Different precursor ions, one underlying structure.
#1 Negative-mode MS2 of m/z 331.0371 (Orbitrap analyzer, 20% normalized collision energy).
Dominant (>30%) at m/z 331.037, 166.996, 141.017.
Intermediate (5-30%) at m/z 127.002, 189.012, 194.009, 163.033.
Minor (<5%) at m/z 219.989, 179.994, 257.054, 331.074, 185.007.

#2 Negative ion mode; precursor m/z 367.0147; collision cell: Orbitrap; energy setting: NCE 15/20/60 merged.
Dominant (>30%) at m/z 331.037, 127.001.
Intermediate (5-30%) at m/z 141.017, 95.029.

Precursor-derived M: 332.0444 from 331.0371 as [M-H]-; 332.0453 from 367.0147 as [M+Cl]-.
- Formula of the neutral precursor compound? C16H13FN2OS2
- Major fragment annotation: from the [M+Cl]- precursor, 331.037 C16H12FN2OS2-; 141.017 C7H6FS-
- Structure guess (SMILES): Cc1nc2cc(NC(=O)CSc3ccc(F)cc3)ccc2s1
